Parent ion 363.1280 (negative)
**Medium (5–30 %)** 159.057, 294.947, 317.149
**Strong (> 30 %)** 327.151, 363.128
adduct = [M+Cl]-
neutral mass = 328.1587
formula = C19H21FN2O2
fragments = 327.151 C19H20FN2O2-, 159.057 C6H8FN2O2-
rdbe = 10
smiles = CC(NC(=O)C(c1ccccc1)c1ccccc1)C(=O)NCCF
instrument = Orbitrap ID-X
collision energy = 15% (normalized)
